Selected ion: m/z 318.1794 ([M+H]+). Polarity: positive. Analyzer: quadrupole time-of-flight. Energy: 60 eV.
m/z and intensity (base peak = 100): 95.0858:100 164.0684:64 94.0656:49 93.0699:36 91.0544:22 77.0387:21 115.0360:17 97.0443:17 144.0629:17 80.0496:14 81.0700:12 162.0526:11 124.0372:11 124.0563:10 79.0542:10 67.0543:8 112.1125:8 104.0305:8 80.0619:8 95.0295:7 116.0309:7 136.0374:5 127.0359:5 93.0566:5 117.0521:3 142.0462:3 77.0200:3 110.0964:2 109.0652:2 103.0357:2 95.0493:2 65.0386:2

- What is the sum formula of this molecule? C15H22F3N3O
- In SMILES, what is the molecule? O=C(NCC12CNCC1(C(F)(F)F)C2)N1CC2(CCCC2)C1
